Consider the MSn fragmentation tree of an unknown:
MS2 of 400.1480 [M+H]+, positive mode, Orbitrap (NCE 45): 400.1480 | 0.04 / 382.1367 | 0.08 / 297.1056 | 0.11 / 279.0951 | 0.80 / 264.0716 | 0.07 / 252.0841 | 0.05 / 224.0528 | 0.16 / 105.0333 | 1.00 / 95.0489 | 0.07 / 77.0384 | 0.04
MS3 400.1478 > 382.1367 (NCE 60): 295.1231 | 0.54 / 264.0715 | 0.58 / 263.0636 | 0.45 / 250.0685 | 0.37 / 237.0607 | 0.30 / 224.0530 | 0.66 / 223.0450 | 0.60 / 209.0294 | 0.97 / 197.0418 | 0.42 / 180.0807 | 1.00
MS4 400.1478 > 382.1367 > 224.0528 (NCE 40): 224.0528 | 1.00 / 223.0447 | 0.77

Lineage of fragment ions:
C24H22N3OS+ -(H2O)-> C24H20N3S+
Formula	C24H21N3OS
Smiles	CCc1nc(-c2cccc(C)c2)c(-c2ccnc(NC(=O)c3ccccc3)c2)s1
